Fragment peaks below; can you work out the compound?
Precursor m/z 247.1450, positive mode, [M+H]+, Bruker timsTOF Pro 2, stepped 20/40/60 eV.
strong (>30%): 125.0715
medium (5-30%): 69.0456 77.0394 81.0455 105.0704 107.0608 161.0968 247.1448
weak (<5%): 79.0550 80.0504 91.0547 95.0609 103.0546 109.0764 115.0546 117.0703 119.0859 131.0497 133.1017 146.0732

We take [M+H]+, so the intact neutral weighs 247.1450 - 1.0073 = 246.1377 Da.
8 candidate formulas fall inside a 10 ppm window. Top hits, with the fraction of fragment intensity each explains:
C7H18N8S +0.9 ppm, 16%
C11H19FN2O3 -1.0 ppm, 70%
C14H18N2O2 +3.6 ppm, 90%
C7H15FN8O +9.9 ppm, 90%
Fragment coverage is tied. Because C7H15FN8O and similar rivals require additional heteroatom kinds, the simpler C14H18N2O2 is chosen (+3.6 ppm; RDBE 7).
Given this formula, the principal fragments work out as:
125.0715 C6H9N2O+, loss of C8H10O
105.0704 C8H9+, loss of C6H10N2O2
81.0455 C4H5N2+, loss of C10H14O2
77.0394 C6H5+, loss of C8H14N2O2; phenyl
69.0456 C3H5N2+, loss of C11H14O2
Substructure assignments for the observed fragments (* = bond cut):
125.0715 *CC(O)Cn1cccn1
105.0704 *c1cc(C)ccc1C
81.0455 *Cn1cccn1
69.0456 *n1cccn1
What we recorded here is 1-(2,5-dimethylphenoxy)-3-(1H-pyrazol-1-yl)propan-2-ol, with formula C14H18N2O2 and SMILES Cc1ccc(C)c(OCC(O)Cn2cccn2)c1.
